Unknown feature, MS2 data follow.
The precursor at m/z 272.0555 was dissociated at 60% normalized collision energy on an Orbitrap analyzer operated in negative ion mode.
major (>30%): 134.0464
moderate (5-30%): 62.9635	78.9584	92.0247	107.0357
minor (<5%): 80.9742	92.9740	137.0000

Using [M-H]-, the arithmetic 272.0555 + 1.0073 gives 273.0628 Da for M.
13 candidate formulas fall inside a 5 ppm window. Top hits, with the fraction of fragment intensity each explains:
C8H12N5O4P +0.3 ppm, 99%
C9H11F4NO4 +1.3 ppm, 74%
C14H11NO5 -3.5 ppm, 74%
C6H13ClFN5O4 -4.5 ppm, 63%
C8H16ClNO7 +4.6 ppm, 76%
The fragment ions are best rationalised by C8H12N5O4P (delta +0.3 ppm, RDBE 6).
Annotated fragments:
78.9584 O3P-, loss of C8H11N5O; metaphosphate
62.9635 O2P-, loss of C8H11N5O2
What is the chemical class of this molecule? Purines and purine derivatives
We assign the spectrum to Adefovir, formula C8H12N5O4P, SMILES Nc1ncnc2c1ncn2CCOCP(=O)(O)O.
